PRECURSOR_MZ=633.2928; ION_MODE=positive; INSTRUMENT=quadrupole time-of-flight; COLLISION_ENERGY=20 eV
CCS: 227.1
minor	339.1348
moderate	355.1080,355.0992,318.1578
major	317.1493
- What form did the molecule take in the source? [2M+H]+
- Deduce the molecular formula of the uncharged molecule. C17H20N2O4
- Identify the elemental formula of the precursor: C34H41N4O8+
- Can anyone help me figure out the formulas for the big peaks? 317.1493 C17H21N2O4+
- Rings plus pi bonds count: 9
